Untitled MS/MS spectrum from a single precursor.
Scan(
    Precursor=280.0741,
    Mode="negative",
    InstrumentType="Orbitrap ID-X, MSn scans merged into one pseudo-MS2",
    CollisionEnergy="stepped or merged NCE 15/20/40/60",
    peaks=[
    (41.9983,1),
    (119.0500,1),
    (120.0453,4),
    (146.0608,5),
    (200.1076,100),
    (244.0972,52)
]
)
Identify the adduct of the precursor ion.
[M+Cl]-
Determine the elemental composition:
C14H15NO3
Structure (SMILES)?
O=C(O)c1cccc(C(=O)NC2CC=CCC2)c1
